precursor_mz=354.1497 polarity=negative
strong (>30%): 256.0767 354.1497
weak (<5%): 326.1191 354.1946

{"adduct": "[M-H]-", "candidate_formulas": "C11H20F3N7O3 (-2.8 ppm), C19H24F3NS (-3.3 ppm), C21H22FNO3 (-3.9 ppm), C13H24ClF2N5O2 (-4.7 ppm), C17H26FN3S2 (+5.0 ppm); 31 CHNOPSFCl formulas within 5 ppm", "formula": "C21H22FNO3", "smiles": "c1cc(Oc2cccc(C(=O)NC3CCC34CCOCC4)c2)ccc1F", "instrument": "Orbitrap ID-X", "collision_energy": "20% (normalized)"}
